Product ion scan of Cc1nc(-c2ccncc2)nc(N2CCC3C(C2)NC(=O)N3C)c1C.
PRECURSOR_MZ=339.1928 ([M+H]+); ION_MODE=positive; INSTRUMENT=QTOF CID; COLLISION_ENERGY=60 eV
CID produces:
#m/z|Abundance
80.050|376
105.045|781
143.061|752
184.088|588
186.103|194
200.107|190
201.113|248
211.098|336
213.114|999
225.114|202
237.114|138
265.145|343
CCS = 180.0
